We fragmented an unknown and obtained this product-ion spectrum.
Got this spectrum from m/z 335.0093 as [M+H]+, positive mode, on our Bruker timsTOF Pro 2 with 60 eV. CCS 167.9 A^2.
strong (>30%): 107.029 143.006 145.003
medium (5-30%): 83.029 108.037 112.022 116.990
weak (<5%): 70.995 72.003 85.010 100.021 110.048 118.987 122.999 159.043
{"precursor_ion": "C12H13ClFN2O2S2+", "fragments": "143.006 C7H5ClF+, 112.022 C5H6NS+, 108.037 C7H5F+, 107.029 C7H4F+", "formula": "C12H12ClFN2O2S2", "groups": "sulfonamide; benzene ring; thiazole; aryl fluoride; aryl chloride", "smiles": "Cc1cnc(CNS(=O)(=O)Cc2ccc(F)c(Cl)c2)s1"}
